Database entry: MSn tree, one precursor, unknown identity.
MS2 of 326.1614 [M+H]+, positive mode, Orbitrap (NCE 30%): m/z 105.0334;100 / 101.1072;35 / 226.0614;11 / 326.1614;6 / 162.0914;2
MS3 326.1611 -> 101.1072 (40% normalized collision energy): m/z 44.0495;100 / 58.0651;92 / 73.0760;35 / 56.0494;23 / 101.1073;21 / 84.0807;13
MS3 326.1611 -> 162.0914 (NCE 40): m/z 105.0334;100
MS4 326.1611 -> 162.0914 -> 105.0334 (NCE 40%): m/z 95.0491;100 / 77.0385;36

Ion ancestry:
C17H20N5O2+ -(C12H7N3O2)-> C5H13N2+
C17H20N5O2+ -(C7H8N4O)-> C10H12NO+ -(C3H7N)-> C7H5O+
formula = C17H19N5O2
smiles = Nc1nccnc1C(=O)N1CCCN(C(=O)c2ccccc2)CC1
